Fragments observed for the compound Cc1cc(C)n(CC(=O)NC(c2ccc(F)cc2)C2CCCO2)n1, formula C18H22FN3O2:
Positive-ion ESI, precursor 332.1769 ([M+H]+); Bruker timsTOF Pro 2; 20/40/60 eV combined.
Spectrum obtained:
minor	109.077,83.029
intermediate	332.178,154.098
dominant	179.088,109.045
